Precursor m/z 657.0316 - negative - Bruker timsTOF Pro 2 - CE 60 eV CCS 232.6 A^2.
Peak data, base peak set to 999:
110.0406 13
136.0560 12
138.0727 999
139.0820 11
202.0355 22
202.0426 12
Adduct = [2M-H]-
Formula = C13H12FNO4S2
Smiles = CCN(c1cccc(F)c1)S(=O)(=O)c1cc(C(=O)O)cs1
Name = 5-[ethyl(3-fluorophenyl)sulfamoyl]thiophene-3-carboxylic acid
